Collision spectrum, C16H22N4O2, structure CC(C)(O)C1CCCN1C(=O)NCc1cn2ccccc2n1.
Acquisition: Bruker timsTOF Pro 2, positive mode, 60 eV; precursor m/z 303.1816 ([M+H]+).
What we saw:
78.0341,"10" 84.0806,"7" 96.0809,"9" 97.0886,"8" 105.0453,"47" 112.1127,"13" 131.0609,"100"
CCS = 173.2
